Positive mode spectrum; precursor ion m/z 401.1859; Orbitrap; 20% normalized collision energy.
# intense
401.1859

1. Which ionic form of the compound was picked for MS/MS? [M]+
2. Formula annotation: C25H25N2O3+
